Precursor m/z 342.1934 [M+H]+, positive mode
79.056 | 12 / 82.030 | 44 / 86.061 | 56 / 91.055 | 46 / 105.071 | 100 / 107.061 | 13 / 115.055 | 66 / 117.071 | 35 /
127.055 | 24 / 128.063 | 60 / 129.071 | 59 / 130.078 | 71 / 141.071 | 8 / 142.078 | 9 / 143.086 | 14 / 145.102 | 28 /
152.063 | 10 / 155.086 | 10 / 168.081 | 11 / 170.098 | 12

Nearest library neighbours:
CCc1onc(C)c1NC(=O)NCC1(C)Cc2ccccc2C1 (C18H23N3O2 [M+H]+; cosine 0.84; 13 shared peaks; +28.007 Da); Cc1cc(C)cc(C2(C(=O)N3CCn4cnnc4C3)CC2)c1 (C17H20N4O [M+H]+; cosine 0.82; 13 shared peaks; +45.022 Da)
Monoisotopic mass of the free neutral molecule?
341.1852
Which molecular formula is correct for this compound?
C18H23N5O2
Functional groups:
amide; benzene ring; pyrrolidine
Proposed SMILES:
Cc1ccccc1C1CCN(C(=O)c2cn(CC(=O)N(C)C)nn2)C1
MS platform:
Bruker timsTOF Pro 2
CE:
60 eV
CCS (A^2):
188.1
